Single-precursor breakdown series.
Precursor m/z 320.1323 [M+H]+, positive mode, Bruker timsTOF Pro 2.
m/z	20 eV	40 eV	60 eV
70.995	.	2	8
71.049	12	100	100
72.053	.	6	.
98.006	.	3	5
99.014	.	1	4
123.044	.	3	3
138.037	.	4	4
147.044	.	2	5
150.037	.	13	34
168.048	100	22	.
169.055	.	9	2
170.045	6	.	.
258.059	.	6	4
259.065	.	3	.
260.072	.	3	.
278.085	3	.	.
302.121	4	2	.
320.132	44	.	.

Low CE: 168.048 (C8H10NOS+) most intense. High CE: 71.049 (C4H7O+) most intense.
Give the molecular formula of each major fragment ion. 168.048 C8H10NOS+; 150.037 C8H8NS+; 71.049 C4H7O+
What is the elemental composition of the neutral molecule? C17H21NO3S
Which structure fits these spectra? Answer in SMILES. CCCOc1ccc(OCc2csc(C3CCCO3)n2)cc1
Assigned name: 2-(oxolan-2-yl)-4-[(4-propoxyphenoxy)methyl]-1,3-thiazole
